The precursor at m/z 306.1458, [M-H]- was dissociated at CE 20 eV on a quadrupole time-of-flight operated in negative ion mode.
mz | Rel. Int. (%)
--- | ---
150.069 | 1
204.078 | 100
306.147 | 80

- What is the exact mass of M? 307.1532
- Molecular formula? C15H21N3O4
- What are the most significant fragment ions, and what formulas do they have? 204.078 C10H10N3O2-
- Which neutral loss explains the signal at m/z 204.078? C5H10O2
- SMILES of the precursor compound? c1(NC(=O)CCOC2CCOCC2)ccc(C(=O)NC)cn1
